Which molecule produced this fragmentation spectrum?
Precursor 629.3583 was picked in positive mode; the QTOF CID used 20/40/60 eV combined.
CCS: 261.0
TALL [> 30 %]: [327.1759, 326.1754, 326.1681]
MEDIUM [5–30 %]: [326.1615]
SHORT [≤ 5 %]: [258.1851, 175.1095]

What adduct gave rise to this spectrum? [2M+Na]+
Anyone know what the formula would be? C18H25NO3
Any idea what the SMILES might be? O(c1cccc(CN2CCCCC2C(=O)O)c1)C1CCCC1
